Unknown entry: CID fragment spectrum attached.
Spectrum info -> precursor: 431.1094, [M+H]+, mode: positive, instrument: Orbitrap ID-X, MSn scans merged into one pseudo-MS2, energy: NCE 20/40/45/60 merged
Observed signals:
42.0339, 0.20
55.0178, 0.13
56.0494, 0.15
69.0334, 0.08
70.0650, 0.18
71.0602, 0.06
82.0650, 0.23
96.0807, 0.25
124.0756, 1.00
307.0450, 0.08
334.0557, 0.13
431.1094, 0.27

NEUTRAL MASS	430.1008
PRECURSOR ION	C21H18ClF2N4O2+
FORMULA	C21H17ClF2N4O2
SMILES	Fc1c(-c2c(O)cccc2F)c(Cl)cc2c(N3CCN(C(=O)C=C)CC3)ncnc12
